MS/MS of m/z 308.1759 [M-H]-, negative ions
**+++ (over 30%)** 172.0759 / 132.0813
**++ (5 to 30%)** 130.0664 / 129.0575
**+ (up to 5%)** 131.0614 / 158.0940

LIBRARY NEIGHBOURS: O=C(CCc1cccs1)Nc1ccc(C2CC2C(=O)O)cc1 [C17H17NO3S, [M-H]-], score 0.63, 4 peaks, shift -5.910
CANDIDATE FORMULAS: C11H27N5O3S (-0.9 ppm), C12H20FN9 (+2.0 ppm), C19H23N3O (-3.0 ppm), C11H24FN5O4 (+6.3 ppm), C16H24FN3O2 (-6.7 ppm); 14 CHNOPSFCl formulas within 10 ppm
FORMULA: C19H23N3O
PRECURSOR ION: C19H22N3O-
FRAGMENTS: 172.0759 C11H10NO-; 132.0813 C9H10N-; 130.0664 C9H8N-
RDBE: 10
SMILES: CC1c2cccn2CCN1CC(=O)Nc1ccc2c(c1)CCC2
INSTRUMENT: Bruker timsTOF Pro 2
COLLISION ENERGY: 60 eV
CCS: 184.8
